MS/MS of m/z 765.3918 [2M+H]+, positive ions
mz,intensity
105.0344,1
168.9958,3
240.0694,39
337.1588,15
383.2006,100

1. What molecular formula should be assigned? C19H30N2O4S
2. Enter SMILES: CCOCC1CCCN(C(=O)c2cccc(S(=O)(=O)N(CC)CC)c2)C1
3. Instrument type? Bruker timsTOF Pro 2
4. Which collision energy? stepped 20/40/60 eV
5. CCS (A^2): 261.9
